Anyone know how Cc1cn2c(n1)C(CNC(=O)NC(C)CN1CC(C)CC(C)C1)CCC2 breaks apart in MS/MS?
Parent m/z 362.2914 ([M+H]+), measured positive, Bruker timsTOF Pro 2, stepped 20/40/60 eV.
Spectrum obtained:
135.0920 (16, C8H11N2+), 136.0997 (27, C8H12N2+), 149.1078 (11, C9H13N2+), 166.1345 (28, C9H16N3+), 171.1863 (13, C10H23N2+), 192.1136 (100, C10H14N3O+), 197.1651 (26, C11H21N2O+), 362.2924 (19, C20H36N5O+)
